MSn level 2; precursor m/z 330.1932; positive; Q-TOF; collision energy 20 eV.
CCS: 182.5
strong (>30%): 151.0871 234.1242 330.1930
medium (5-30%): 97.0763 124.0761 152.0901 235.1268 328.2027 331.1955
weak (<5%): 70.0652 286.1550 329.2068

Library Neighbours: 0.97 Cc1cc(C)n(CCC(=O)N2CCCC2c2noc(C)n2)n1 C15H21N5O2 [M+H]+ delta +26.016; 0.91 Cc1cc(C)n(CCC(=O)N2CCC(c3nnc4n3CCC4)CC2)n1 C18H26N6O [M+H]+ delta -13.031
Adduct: [M+H]+
Formula: C17H23N5O2
Fragments: 234.1242 C12H16N3O2+, 151.0871 C8H11N2O+, 124.0761 C7H10NO+, 97.0763 C5H9N2+, 70.0652 C4H8N+
Diagnostic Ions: 70.0652 = pyrrolinium (proline/pyrrolidine immonium)
Name: 1-[2-(5-cyclopropyl-1,2,4-oxadiazol-3-yl)pyrrolidin-1-yl]-3-(3,5-dimethyl-1H-pyrazol-1-yl)propan-1-one
Smiles: Cc1cc(C)n(CCC(=O)N2CCCC2c2noc(C3CC3)n2)n1
